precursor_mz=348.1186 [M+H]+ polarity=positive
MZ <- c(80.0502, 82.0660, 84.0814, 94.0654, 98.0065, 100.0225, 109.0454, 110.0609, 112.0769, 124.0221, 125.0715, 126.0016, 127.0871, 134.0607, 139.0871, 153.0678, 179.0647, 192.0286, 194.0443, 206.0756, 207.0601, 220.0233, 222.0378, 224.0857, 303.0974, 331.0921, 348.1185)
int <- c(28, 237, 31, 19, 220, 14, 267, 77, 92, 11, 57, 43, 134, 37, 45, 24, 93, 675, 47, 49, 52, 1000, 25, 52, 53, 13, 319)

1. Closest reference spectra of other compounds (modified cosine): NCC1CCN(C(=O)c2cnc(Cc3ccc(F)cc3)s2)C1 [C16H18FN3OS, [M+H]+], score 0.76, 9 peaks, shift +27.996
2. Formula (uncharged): C17H18FN3O2S
3. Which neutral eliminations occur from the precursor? CH3NO (formamide (or NH3 + CO)) to 303.0974
4. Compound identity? 1-{2-[(4-fluorophenyl)methyl]-1,3-thiazole-5-carbonyl}piperidine-4-carboxamide
5. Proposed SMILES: NC(=O)C1CCN(C(=O)c2cnc(Cc3ccc(F)cc3)s2)CC1
6. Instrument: Bruker timsTOF Pro 2
7. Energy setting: 40 eV
8. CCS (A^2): 183.7
